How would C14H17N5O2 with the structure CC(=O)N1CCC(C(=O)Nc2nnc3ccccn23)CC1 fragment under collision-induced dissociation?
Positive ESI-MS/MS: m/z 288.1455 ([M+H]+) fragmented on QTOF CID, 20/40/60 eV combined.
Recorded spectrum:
small peaks (0-5%) at m/z 94.066 [C6H8N+] / 154.086 [C8H12NO2+] / 246.135 [C12H16N5O+].
mid-size peaks (5-30%) at m/z 84.081 [C5H10N+] / 93.045 [C5H5N2+] / 126.092 [C7H12NO+].
big peaks (30-100%) at m/z 112.076 [C6H10NO+] / 135.067 [C6H7N4+] / 288.146 [C14H18N5O2+].
Ion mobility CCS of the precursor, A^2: 160.3
